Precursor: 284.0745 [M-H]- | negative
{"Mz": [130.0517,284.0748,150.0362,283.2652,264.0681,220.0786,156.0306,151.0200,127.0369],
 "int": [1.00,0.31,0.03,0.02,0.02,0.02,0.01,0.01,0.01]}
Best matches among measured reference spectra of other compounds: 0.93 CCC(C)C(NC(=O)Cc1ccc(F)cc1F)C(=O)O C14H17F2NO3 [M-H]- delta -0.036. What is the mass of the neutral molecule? 285.0813. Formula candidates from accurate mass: C8H19N3O4S2 (+0.3 ppm), C13H13F2NO4 (+1.8 ppm), C9H15N7S2 (-4.4 ppm), C8H14ClF2N5O2 (+4.8 ppm), C13H16FNO3S (-6.0 ppm); 31 CHNOPSFCl formulas within 10 ppm. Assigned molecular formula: C13H13F2NO4. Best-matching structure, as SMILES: O=C(Cc1c(F)cccc1F)NC1CCOC1C(=O)O. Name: rac-(2R,3S)-3-[2-(2,6-difluorophenyl)acetamido]oxolane-2-carboxylic acid. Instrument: Bruker timsTOF Pro 2. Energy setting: 20 eV. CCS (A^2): 162.6.
